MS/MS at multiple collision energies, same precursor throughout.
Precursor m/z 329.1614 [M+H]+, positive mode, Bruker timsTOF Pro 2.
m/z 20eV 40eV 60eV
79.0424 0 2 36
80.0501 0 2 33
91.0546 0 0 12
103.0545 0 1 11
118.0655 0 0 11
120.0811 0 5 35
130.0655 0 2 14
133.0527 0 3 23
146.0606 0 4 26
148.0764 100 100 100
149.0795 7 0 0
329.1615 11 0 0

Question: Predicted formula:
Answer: C17H20N4O3
Question: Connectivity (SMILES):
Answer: Cc1noc(C2CC2)c1NC(=O)NC1CCOC1c1ccncc1
